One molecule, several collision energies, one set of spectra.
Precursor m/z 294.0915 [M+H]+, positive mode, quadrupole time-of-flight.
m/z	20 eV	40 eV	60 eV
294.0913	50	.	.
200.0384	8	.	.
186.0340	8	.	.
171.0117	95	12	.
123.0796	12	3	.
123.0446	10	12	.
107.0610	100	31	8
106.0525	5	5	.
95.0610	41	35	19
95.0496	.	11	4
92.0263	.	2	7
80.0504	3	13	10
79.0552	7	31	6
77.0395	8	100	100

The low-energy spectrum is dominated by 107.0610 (C6H7N2+), the high-energy spectrum by 77.0395 (C6H5+).
1. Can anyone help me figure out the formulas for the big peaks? 171.0117 C7H7O3S+; 107.0610 C6H7N2+; 95.0610 C5H7N2+; 95.0496 C6H7O+; 80.0504 C5H6N+; 79.0552 C6H7+; 77.0395 C6H5+
2. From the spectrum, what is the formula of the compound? C13H15N3O3S
3. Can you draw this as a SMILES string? COc1ccccc1S(=O)(=O)N1CC(c2cc[nH]n2)C1
